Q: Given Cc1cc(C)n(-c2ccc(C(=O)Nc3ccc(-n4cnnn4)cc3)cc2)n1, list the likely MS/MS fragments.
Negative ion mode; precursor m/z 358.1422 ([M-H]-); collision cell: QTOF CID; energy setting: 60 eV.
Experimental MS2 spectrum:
158.036 100
131.049 56
95.062 41 C5H7N2-
115.030 24
156.069 15 C10H8N2-
130.041 12 C7H4N3-
104.038 7
171.094 6 C11H11N2-
91.044 3 C6H5N-
Ion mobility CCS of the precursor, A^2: 198.9
